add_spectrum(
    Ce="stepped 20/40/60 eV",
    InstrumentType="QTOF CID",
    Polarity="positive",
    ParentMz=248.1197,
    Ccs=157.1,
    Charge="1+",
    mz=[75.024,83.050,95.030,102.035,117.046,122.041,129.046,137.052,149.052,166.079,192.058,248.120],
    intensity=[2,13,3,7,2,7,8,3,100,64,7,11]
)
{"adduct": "[M+H-CH3OH]+", "formula": "C14H18FN3O2", "smiles": "COC(C)(C)CC(=O)NCc1nc2c(F)cccc2[nH]1", "name": "N-[(4-fluoro-1H-1,3-benzodiazol-2-yl)methyl]-3-methoxy-3-methylbutanamide"}
